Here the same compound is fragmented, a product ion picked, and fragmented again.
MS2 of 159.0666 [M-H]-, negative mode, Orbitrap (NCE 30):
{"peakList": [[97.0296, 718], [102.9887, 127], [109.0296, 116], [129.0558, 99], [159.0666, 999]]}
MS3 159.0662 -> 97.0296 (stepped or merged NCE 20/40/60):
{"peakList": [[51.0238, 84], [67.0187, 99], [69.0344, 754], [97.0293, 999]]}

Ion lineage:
C7H11O4- -(C2H6O2)-> C5H5O2-
{"formula": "C7H12O4", "smiles": "COC(C(=O)O)C1CCOC1"}
